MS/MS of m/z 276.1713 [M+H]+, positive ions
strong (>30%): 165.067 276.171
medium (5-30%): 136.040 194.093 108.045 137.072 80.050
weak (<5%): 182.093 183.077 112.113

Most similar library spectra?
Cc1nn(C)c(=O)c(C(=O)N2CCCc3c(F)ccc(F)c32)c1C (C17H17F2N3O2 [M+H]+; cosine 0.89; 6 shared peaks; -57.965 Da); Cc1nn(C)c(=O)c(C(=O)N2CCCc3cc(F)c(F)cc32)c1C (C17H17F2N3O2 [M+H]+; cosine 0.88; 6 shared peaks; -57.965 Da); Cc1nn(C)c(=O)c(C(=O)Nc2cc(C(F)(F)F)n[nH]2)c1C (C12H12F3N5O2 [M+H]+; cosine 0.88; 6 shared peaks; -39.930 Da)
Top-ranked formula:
C15H21N3O2
Fragmentation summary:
194.093 C9H12N3O2+, 182.093 C8H12N3O2+, 165.067 C8H9N2O2+, 137.072 C7H9N2O+, 136.040 C7H6NO2+, 108.045 C6H6NO+, 80.050 C5H6N+
Predicted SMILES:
O=C(c1c(C)c(C)nn(C)c1=O)N1CCC(C=C)CC1
Instrument:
Bruker timsTOF Pro 2
Collision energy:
20/40/60 eV combined
Collision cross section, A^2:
162.8
